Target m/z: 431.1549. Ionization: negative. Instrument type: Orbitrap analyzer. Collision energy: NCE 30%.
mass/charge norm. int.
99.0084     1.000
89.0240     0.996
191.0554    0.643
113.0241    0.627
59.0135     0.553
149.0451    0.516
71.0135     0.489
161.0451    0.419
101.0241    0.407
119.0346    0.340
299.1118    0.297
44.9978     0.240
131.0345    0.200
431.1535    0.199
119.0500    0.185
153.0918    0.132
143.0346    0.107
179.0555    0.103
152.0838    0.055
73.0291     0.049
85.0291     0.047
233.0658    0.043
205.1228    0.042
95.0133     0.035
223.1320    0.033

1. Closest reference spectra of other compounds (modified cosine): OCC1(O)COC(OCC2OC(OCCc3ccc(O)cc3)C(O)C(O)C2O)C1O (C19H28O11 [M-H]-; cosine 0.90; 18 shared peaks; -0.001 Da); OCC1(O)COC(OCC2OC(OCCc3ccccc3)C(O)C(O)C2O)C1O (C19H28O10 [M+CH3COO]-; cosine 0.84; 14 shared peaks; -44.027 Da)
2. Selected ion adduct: [M-H]-
3. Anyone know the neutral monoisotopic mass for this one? 432.1632
4. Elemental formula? C19H28O11
5. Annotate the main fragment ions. 191.0554 C7H11O6-; 99.0084 C4H3O3-; 89.0240 C3H5O3-
6. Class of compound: Carbohydrates and carbohydrate conjugates
7. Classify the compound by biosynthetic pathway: Shikimates and Phenylpropanoids > Phenylethanoids (C6-C2)
8. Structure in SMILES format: OCC1OC(OCCc2ccc(O)cc2)C(OC2OCC(O)(CO)C2O)C(O)C1O
9. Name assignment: Darendoside A
10. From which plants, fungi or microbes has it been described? Scutellaria orientalis, Ajuga decumbens
